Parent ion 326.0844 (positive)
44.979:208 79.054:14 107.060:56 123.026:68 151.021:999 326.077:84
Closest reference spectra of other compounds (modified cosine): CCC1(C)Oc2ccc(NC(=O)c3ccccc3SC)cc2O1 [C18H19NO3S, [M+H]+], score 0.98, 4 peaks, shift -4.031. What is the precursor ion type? [M+H]+. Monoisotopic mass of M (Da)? 325.0773. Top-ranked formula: C18H15NO3S. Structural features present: ester, thioether, benzene ring. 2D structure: CSc1ccccc1C(=O)OCc1cc(-c2ccccc2)on1. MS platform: Orbitrap ID-X. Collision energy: merged NCE 20/30/60.
